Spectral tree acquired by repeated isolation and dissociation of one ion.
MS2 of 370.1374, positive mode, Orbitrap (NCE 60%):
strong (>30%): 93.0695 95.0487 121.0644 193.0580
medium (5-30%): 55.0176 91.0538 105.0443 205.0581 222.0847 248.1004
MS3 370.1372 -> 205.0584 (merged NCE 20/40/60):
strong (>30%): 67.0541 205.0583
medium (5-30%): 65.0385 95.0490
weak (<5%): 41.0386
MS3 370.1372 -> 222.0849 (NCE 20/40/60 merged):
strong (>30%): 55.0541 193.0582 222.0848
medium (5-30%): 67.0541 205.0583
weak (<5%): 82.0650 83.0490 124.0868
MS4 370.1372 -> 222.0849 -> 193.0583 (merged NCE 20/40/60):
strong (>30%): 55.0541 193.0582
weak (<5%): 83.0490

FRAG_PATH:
C17H19F3N3O3+ -(C9H11NO2)-> C8H8F3N2O+
C17H19F3N3O3+ -(C9H8O2)-> C8H11F3N3O+ -(CH3N)-> C7H8F3N2O+
How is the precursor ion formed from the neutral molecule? [M+H]+. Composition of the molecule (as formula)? C17H18F3N3O3. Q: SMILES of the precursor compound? CC(Oc1ccccc1)C(=O)N1CCCC(c2nnc(C(F)(F)F)o2)C1.
